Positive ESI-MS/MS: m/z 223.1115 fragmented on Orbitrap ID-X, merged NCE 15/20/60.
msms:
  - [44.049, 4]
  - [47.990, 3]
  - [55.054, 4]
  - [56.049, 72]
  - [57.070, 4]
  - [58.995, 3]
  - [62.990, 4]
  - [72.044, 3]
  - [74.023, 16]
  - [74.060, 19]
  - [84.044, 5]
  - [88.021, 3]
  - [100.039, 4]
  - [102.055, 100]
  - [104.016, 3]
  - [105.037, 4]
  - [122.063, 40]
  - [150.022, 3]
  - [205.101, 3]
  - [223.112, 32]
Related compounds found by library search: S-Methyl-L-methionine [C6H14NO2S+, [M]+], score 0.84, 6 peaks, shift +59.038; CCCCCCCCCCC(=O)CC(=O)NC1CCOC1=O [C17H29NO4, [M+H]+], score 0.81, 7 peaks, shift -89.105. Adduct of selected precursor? [M+H]+. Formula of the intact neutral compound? C8H18N2O3S. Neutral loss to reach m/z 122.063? C4H7NO2. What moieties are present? carboxylic acid, primary amine. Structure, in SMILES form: CCCCS(=N)(=O)CCC(N)C(=O)O. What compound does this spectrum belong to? l-buthionine sulfoximine.
